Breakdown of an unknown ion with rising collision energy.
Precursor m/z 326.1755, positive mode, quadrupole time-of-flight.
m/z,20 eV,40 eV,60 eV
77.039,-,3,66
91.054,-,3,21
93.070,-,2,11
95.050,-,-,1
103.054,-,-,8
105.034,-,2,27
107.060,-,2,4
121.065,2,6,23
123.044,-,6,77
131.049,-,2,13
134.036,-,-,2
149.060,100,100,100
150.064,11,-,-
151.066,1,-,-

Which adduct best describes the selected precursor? [M+H]+
Major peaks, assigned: 149.060 C9H9O2+; 131.049 C9H7O+; 123.044 C7H7O2+; 121.065 C8H9O+; 105.034 C7H5O+; 93.070 C7H9+; 91.054 C7H7+; 77.039 C6H5+
Elemental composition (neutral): C20H23NO3
Report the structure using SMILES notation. C(NCc1ccc2c(c1)OCCO2)C1CCOC1c1ccccc1
